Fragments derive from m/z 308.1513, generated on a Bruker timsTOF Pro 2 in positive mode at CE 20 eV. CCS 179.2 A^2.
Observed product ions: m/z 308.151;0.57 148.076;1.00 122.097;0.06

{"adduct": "[M+H]+", "candidate_formulas": "C17H17N5O (+2.3 ppm), C15H22N3O2P (-3.1 ppm), C16H21NO5 (+6.7 ppm), C15H27Cl2NO (-9.6 ppm); 24 CHNOPSFCl formulas within 10 ppm", "formula": "C17H17N5O", "precursor_ion": "C17H18N5O+", "fragments": "148.076 C9H10NO+; 122.097 C8H12N+", "smiles": "CN(C)c1ccc(C(=O)Nc2cccc(-c3nnc[nH]3)c2)cc1"}
